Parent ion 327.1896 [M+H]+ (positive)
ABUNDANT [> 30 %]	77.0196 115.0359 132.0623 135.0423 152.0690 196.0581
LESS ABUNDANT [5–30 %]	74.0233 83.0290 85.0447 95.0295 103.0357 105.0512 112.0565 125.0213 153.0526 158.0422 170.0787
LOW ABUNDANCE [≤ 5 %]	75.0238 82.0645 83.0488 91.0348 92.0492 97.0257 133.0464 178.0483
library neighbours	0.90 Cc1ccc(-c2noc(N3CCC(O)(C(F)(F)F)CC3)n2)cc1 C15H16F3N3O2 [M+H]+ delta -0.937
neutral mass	326.1817
candidate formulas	C16H29ClF2O2 (-0.3 ppm), C14H25F3N2O3 (+1.8 ppm), C15H32FO2PS (-6.6 ppm), C14H31ClN2O2S (+8.7 ppm); 31 CHNOPSFCl formulas within 10 ppm
formula	C14H25F3N2O3
smiles	COCCC(NC(=O)N1CCC(O)(C(F)(F)F)CC1)C(C)C
instrument	Bruker timsTOF Pro 2
collision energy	60 eV
ccs	172.7
